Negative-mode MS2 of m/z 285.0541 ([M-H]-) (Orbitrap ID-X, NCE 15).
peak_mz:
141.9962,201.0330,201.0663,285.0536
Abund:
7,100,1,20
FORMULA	C11H14N2O5S
FRAGMENTS	201.0330 C7H9N2O3S-, 141.9962 C5H4NO2S-
SMILES	O=C(O)CC1CN(S(=O)(=O)c2cccnc2)CCO1
